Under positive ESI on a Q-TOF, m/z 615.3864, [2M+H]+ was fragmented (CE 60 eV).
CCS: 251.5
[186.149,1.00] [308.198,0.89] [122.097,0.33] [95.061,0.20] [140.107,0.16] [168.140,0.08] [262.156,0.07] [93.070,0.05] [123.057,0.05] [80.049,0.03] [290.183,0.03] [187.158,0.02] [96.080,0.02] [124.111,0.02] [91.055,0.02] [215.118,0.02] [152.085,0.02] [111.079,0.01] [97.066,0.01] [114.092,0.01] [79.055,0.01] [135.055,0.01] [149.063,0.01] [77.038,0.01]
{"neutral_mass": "307.1896", "formula": "C16H25N3O3", "smiles": "c1c(CC(=O)N2CCC3(CC2)C(O)CC3OCC)n[nH]c1C"}
